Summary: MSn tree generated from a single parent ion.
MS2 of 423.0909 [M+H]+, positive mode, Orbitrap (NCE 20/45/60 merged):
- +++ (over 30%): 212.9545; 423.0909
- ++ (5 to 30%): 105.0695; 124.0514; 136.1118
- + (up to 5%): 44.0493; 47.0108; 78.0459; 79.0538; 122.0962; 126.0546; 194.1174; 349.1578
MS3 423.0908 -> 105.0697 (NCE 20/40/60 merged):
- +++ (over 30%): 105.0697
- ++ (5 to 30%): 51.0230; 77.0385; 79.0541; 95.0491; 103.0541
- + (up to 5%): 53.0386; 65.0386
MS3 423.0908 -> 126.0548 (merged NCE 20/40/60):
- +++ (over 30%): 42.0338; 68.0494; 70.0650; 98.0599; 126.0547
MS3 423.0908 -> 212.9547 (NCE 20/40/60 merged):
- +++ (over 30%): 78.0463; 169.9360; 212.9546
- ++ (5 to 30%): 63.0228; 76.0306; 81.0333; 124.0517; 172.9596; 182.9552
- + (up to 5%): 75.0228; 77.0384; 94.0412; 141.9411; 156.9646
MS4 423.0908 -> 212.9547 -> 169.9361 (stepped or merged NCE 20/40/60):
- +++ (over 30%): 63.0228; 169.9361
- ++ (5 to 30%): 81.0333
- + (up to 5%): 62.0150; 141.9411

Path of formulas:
C19H24BrN2O4+ -(C11H15BrN2O4)-> C8H9+
C19H24BrN2O4+ -(C13H16BrNO2)-> C6H8NO2+
C19H24BrN2O4+ -(C11H18N2O2)-> C8H6BrO2+ -(C2H3O)-> C6H3BrO+
1. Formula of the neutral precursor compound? C19H23BrN2O4
2. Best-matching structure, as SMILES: COc1ccc(Br)c(C(=O)N2C3CCC2CC2(C3)CN(C)C(=O)CO2)c1
